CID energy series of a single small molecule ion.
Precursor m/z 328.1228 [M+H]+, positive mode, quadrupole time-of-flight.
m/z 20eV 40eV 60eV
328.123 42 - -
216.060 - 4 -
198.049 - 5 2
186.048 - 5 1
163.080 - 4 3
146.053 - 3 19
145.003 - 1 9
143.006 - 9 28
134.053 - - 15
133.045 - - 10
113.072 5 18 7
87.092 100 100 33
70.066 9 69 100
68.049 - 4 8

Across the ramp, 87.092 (C4H11N2+) is the base peak at the low end and 70.066 (C4H8N+) at the high end.
Major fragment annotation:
146.053 C10H7F+; 143.006 C7H5ClF+; 134.053 C9H7F+; 133.045 C9H6F+; 113.072 C5H9N2O+; 87.092 C4H11N2+; 70.066 C4H8N+
Give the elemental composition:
C15H19ClFN3O2
Candidate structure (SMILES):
O=C(NC1CCNC1)NC1CCOC1c1ccc(Cl)c(F)c1
